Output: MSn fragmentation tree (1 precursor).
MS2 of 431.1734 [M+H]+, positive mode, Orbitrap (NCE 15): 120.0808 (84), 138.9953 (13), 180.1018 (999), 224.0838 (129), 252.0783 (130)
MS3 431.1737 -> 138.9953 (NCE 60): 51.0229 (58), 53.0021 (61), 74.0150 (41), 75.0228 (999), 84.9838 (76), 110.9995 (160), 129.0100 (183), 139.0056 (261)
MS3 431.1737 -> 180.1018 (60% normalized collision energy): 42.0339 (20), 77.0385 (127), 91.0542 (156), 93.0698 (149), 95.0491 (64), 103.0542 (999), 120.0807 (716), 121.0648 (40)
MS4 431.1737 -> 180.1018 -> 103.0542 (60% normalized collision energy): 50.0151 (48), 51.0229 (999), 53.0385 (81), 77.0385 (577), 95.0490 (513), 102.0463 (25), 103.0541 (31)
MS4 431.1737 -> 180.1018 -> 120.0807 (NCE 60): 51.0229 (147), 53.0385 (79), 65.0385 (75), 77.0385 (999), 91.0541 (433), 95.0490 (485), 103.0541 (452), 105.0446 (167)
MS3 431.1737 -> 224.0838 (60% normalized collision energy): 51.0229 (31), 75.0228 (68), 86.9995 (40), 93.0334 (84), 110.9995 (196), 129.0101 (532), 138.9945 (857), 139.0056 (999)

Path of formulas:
C23H28ClN2O4+ -(C16H24N2O3)-> C7H4ClO+
C23H28ClN2O4+ -(C13H14ClNO2)-> C10H14NO2+ -(C2H7NO2)-> C8H7+
C23H28ClN2O4+ -(C13H14ClNO2)-> C10H14NO2+ -(C2H4O2)-> C8H10N+
C23H28ClN2O4+ -(C11H13NO3)-> C12H15ClNO+
- What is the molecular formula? C23H27ClN2O4
- Structure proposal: COC(=O)C(Cc1ccccc1)NC(=O)C(CC(C)C)NC(=O)c1ccc(Cl)cc1
